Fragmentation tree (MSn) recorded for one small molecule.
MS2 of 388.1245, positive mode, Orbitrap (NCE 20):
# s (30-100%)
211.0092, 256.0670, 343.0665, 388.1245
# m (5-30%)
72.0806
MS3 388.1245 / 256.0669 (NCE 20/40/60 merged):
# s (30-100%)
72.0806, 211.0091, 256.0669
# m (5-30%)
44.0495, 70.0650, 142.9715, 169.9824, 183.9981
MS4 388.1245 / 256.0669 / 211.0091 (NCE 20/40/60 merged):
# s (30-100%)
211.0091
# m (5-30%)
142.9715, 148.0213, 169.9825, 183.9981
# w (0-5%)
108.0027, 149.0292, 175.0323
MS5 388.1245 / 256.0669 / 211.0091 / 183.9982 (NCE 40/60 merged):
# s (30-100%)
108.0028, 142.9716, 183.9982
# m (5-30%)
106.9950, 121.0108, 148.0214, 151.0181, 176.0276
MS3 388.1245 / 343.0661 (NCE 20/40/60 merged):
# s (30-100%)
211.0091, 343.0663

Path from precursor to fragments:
C20H23ClN3OS+, minus C9H8O gives C11H15ClN3S+, minus C2H7N gives C9H8ClN2S+, minus CHN gives C8H7ClNS+
C20H23ClN3OS+, minus C2H7N gives C18H16ClN2OS+
Question: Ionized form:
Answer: [M+H]+
Question: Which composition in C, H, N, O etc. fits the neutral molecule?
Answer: C20H22ClN3OS
Question: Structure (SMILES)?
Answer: CN(C)CCN(C(=O)CCc1ccccc1)c1nc2c(Cl)cccc2s1
